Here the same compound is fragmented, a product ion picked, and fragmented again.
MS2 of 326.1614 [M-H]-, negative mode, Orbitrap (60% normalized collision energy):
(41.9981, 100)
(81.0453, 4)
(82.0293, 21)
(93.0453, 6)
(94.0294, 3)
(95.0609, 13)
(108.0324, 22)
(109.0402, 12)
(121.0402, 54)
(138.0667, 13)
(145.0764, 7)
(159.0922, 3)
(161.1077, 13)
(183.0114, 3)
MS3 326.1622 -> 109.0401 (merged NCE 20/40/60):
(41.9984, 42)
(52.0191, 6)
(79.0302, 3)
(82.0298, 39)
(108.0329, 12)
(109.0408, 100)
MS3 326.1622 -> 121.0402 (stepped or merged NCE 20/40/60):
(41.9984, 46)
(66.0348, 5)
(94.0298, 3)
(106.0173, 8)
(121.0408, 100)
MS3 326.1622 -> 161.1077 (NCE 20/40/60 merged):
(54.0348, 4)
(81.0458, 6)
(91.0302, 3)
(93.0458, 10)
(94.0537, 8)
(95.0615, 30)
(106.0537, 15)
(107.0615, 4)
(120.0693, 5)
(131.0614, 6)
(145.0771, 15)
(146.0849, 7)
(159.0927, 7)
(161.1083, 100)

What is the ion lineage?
C17H20N5O2- -(C12H15N3O)-> C5H5N2O-
C17H20N5O2- -(C11H15N3O)-> C6H5N2O-
C17H20N5O2- -(C7H7N3O2)-> C10H13N2-
Q: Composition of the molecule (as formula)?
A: C17H21N5O2
Q: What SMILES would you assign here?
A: O=c1ncc(CCNC(=O)C2C3CCC2(c2ccnn2C)C3)c[nH]1
